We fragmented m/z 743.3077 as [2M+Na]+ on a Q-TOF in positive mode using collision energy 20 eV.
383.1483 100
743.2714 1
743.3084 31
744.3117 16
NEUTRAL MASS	360.1586
FORMULA	C21H20N4O2
FRAGMENTS	383.1483 C21H20N4NaO2+
